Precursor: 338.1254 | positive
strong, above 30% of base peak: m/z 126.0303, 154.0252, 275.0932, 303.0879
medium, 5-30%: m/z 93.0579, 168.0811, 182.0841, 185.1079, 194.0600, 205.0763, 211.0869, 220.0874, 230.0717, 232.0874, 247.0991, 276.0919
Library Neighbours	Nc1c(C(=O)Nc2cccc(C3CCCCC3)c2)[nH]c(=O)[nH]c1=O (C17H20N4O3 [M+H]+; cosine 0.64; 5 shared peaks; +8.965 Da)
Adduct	[M+H]+
Formula	C17H15N5O3
Smiles	Nc1c(C(=O)Nc2ccccc2Nc2ccccc2)[nH]c(=O)[nH]c1=O
Instrument	Bruker timsTOF Pro 2
Collision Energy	40 eV
Ccs	179.7
